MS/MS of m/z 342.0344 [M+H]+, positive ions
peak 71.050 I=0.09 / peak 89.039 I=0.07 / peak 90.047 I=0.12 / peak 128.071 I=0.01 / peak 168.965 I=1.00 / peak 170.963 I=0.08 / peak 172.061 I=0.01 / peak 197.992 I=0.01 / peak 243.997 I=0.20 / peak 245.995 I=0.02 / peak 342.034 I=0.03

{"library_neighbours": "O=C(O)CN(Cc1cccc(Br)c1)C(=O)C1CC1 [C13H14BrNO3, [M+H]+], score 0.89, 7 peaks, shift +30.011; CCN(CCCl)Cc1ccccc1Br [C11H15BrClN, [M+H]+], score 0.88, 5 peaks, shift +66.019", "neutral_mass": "341.0263", "formula": "C14H16BrNO4", "fragments": "243.997 C9H11BrNO2+; 168.965 C7H6Br+; 90.047 C7H6+; 89.039 C7H5+; 71.050 C4H7O+", "smiles": "O=C(O)CN(Cc1cccc(Br)c1)C(=O)C1CCCO1", "name": "2-{N-[(3-bromophenyl)methyl]-1-[(2S)-oxolan-2-yl]formamido}acetic acid", "instrument": "Bruker timsTOF Pro 2", "collision_energy": "20/40/60 eV combined", "ccs": "169.4"}
